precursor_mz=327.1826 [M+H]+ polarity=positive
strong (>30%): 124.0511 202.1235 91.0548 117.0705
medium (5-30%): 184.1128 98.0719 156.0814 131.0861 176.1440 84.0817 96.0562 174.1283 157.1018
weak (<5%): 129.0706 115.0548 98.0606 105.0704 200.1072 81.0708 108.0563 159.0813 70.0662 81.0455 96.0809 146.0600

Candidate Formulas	C9H24FN8O2P (+2.9 ppm), C18H22N4O2 (+3.2 ppm), C10H26N6O4S (+5.2 ppm), C23H22N2 (-9.1 ppm); 32 CHNOPSFCl formulas within 10 ppm
Formula	C18H22N4O2
Precursor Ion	C18H23N4O2+
Smiles	Cn1ccc(NC(=O)C(=O)N2CCCCC2Cc2ccccc2)n1
Instrument	Bruker timsTOF Pro 2
Collision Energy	40 eV
Ccs	174.7
